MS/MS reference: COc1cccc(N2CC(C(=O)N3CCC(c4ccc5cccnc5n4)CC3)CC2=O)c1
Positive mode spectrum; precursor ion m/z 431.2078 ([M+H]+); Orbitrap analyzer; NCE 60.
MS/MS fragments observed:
| m/z | rel. int. | ion |
|---|---|---|
| 108.057 | 4 | C7H8O+ |
| 131.060 | 3 | C8H7N2+ |
| 132.068 | 5 | C8H8N2+ |
| 135.066 | 2 |  |
| 136.076 | 81 | C8H10NO+ |
| 168.068 | 4 | C11H8N2+ |
| 169.076 | 9 | C11H9N2+ |
| 170.084 | 3 | C11H10N2+ |
| 171.092 | 4 | C11H11N2+ |
| 182.083 | 3 | C12H10N2+ |
| 183.092 | 3 | C12H11N2+ |
| 195.092 | 4 | C13H11N2+ |
| 197.107 | 100 | C13H13N2+ |
| 212.118 | 8 | C13H14N3+ |
| 214.134 | 22 | C13H16N3+ |
| 268.145 | 50 | C16H18N3O+ |
| 296.139 | 34 | C17H18N3O2+ |
